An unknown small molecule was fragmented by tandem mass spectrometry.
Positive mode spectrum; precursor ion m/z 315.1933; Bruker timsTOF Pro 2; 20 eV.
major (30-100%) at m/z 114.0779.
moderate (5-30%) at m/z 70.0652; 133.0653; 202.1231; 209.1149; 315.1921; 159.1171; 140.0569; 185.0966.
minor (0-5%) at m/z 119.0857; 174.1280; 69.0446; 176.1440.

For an [M+H]+ ion, the uncharged species has mass 315.1933 - 1.0073 = 314.1860 Da.
10 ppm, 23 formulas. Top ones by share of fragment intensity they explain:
C8H24ClFN10 +0.7 ppm, 40%
C16H22N6O +1.6 ppm, 100%
C13H23FN6O2 -2.0 ppm, 89%
C11H22F4N6 +5.8 ppm, 65%
C13H26N6OS -9.1 ppm, 89%
Assigned: C16H22N6O; ppm error +1.6; rings + double bonds 9.
Major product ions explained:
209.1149 C8H13N6O+, loss of C8H10
202.1231 C13H16NO+, loss of C3H7N5
159.1171 C12H15+, loss of C4H8N6O
114.0779 C3H8N5+, loss of C13H15NO
70.0652 C4H8N+, loss of C12H15N5O; pyrrolinium (proline/pyrrolidine immonium)
Q: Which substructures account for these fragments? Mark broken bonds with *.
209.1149 *C1CCCN1C(=O)NCc1nnn(C)n1
202.1231 *C(=O)N1CCCC1c1c(C)cccc1C
159.1171 *CCCC(*)c1c(C)cccc1C
114.0779 *NCc1nnn(C)n1
Candidate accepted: Cc1cccc(C)c1C1CCCN1C(=O)NCc1nnn(C)n1, C16H22N6O.
